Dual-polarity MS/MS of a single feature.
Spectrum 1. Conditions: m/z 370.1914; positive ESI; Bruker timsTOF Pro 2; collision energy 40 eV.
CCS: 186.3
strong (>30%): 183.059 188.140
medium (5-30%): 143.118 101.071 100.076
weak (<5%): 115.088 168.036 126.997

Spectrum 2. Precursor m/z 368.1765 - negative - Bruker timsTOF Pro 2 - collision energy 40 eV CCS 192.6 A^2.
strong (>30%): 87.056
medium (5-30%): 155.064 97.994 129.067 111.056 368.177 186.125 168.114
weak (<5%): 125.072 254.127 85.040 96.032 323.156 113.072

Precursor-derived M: 369.1841 from 370.1914 as [M+H]+; 369.1838 from 368.1765 as [M-H]-.
Formula	C16H27N5O3S
Fragments	from the [M+H]+ precursor, 188.140 C8H18N3O2+, 183.059 C8H11N2OS+, 143.118 C7H15N2O+, 101.071 C4H9N2O+, 100.076 C5H10NO+
Smiles	C(C(N)=O)N(C)CC1CN(C(=O)Nc2ncc(C(C)(C)C)s2)CCO1
